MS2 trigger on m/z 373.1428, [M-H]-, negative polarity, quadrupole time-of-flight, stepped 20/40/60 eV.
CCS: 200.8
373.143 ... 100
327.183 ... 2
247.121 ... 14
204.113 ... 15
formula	C19H23ClN4O2
fragments	204.113 C11H14N3O-
smiles	N(C(=O)c1c(C)cccc1Cl)C1CC(C)N(C(=O)c2cc(CC)n[nH]2)C1
